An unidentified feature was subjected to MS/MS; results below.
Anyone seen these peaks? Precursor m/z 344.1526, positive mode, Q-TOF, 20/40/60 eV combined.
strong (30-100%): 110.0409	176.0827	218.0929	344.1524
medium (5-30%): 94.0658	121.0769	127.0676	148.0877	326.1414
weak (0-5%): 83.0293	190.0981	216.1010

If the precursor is [M+H]+, then M = 344.1526 - 1.0073 = 343.1453 Da.
Accurate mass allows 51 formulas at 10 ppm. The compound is C17H18FN5O2 (+2.5 ppm, 11 rings plus double bonds).
The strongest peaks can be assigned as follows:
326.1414 C17H17FN5O+, loss of water (H2O)
218.0929 C11H12N3O2+, loss of C6H7FN2
127.0676 C6H8FN2+, loss of C11H11N3O2
110.0409 C6H5FN+, loss of C11H14N4O2
Spectrum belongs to N-[(5-fluoropyridin-2-yl)methyl]-3-{2-hydroxy-5,7-dimethylpyrazolo[1,5-a]pyrimidin-6-yl}propanamide (C17H18FN5O2); structure given as Cc1nc2cc(O)nn2c(C)c1CCC(=O)NCc1ccc(F)cn1.
